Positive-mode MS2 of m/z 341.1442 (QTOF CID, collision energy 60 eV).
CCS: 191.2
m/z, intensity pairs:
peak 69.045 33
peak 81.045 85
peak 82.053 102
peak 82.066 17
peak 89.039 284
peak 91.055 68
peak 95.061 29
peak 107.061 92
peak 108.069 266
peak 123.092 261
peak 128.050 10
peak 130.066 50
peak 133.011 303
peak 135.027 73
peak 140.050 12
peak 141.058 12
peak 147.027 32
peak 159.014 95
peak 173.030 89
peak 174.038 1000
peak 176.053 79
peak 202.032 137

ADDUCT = [M+H]+
FORMULA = C18H20N4OS
SMILES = Cc1nc(-c2ccc(C(=O)NC(c3ncc[nH]3)C(C)C)cc2)cs1
